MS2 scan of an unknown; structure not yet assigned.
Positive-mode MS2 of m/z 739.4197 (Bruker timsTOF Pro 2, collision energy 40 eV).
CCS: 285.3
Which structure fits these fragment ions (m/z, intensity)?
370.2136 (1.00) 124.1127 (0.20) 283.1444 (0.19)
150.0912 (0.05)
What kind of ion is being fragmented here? [2M+H]+. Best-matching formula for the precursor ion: C42H55N6O6+. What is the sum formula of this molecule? C21H27N3O3. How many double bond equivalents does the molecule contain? 10. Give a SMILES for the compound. CCn1c(C)cc(C(=O)Nc2cccc(C(=O)N3CCOCC3)c2C)c1C.
